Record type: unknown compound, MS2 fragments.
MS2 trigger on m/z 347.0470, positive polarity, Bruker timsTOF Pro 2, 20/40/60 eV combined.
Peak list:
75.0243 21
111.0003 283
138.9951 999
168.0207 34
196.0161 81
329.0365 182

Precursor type [M+H]+; M(neutral) = 347.0470 - 1.0073 = 346.0397 Da.
137 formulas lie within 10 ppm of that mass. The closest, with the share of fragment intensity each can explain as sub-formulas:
C21H11ClO3 +0.1 ppm, 100%
C20H11O4P +0.7 ppm, 100%
C16H8F2N2O5 -1.2 ppm, 100%
C13H15ClN2O5S +2.0 ppm, 100%
C19H7FN2O4 +2.1 ppm, 100%
Spectrum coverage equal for C13H15ClN2O5S and C21H11ClO3. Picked C13H15ClN2O5S, +2.0 ppm, RDBE 7.
Given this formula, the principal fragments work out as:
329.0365 C13H14ClN2O4S+, loss of water (H2O)
196.0161 C9H7ClNO2+, loss of C4H9NO3S
168.0207 C8H7ClNO+, loss of C5H9NO4S
138.9951 C7H4ClO+, loss of C6H12N2O4S
111.0003 C6H4Cl+, loss of C7H12N2O5S
Substructures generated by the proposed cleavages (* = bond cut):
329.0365 *C1CS(=O)(=O)CC1NC(=O)CNC(=O)c1ccccc1Cl
196.0161 *C(=O)CNC(=O)c1ccccc1Cl
168.0207 *CNC(=O)c1ccccc1Cl
138.9951 *C(=O)c1ccccc1Cl
Structure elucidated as O=C(CNC(=O)c1ccccc1Cl)NC1CS(=O)(=O)CC1O; its formula is C13H15ClN2O5S.
Isomeric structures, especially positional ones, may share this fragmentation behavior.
